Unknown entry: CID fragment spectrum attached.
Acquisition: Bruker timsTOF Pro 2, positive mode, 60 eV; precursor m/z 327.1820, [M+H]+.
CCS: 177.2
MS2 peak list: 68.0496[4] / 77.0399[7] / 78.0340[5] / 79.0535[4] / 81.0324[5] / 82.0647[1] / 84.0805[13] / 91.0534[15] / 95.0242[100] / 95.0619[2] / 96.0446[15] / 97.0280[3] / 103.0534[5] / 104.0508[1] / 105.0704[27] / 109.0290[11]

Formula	C18H22N4O2
Smiles	O=C(CCc1ccccc1)NC1CCN(C(=O)c2cc[nH]n2)CC1
